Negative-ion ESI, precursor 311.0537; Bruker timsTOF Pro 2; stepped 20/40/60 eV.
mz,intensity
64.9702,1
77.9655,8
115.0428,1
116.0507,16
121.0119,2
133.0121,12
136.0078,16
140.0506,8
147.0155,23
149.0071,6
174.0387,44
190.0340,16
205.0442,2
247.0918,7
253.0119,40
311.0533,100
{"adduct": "[M-H]-", "formula": "C13H16N2O3S2", "groups": "alcohol; sulfonamide; benzene ring; thiazole", "smiles": "Cc1nc(S(=O)(=O)NCC(C)O)c(-c2ccccc2)s1"}
